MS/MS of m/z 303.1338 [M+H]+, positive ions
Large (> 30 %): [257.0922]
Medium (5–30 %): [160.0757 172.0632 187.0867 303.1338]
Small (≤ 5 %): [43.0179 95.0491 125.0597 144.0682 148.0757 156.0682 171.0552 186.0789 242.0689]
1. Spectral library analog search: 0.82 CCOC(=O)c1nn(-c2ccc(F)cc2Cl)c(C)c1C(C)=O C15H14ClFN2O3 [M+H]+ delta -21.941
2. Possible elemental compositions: C16H18N2O4 (-0.4 ppm), C10H19N6O3P (+3.0 ppm), C13H19FN2O5 (-4.2 ppm), C9H15F5N6 (-4.3 ppm); 19 CHNOPSFCl formulas within 5 ppm
3. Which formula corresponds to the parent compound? C16H18N2O4
4. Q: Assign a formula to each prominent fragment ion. 257.0922 C14H13N2O3+; 187.0867 C11H11N2O+; 43.0179 C2H3O+
5. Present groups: ester; ketone; methoxy; benzene ring; pyrazole
6. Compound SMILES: CCOC(=O)c1nn(-c2cccc(OC)c2)c(C)c1C(C)=O
7. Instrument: Orbitrap ID-X
8. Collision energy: NCE 15/20/60 merged
